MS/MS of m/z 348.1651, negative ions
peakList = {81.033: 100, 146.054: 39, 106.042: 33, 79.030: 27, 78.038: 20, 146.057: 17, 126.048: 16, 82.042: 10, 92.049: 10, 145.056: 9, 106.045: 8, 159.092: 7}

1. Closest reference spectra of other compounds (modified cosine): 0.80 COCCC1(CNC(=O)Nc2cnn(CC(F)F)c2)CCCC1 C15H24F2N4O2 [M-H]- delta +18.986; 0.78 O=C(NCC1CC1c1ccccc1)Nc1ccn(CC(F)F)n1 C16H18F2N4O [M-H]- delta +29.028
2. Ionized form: [M-H]-
3. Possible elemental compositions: C17H21F2N5O (+2.7 ppm), C17H24FN5S (-3.6 ppm), C17H29F2NS2 (+4.1 ppm), C11H24ClN9O2 (-5.1 ppm), C16H29ClFN3S (-8.9 ppm); 35 CHNOPSFCl formulas within 10 ppm
4. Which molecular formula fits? C17H21F2N5O
5. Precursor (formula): C17H20F2N5O-
6. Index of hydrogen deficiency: 9
7. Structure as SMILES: O=C(Nc1cnn(CC(F)F)c1)NC1CCCN(c2ccccc2)C1
8. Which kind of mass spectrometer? Bruker timsTOF Pro 2
9. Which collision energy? 40 eV
10. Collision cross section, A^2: 189.0
